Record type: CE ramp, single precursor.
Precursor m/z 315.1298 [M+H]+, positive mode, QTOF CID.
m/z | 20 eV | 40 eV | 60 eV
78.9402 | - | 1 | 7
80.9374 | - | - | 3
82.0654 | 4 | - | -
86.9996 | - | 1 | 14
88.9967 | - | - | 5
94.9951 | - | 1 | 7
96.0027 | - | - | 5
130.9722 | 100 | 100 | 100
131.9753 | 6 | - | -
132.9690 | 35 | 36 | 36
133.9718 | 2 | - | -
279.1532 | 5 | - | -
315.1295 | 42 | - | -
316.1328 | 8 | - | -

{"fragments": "130.9722 C5H4ClS+", "formula": "C15H23ClN2OS", "smiles": "CCCCC(=O)NC1CCN(Cc2ccc(Cl)s2)CC1"}
